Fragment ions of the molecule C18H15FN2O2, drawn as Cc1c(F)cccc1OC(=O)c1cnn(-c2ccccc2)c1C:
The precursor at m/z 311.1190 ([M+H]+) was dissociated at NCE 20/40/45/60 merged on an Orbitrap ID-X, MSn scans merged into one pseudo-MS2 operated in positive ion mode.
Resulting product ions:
51.023 10
57.014 16
63.023 6
65.038 5
77.038 11
83.029 31
91.054 11
95.049 7
109.045 67
117.057 6
118.065 14
157.076 7
158.084 6
159.092 32
185.071 33
311.120 100
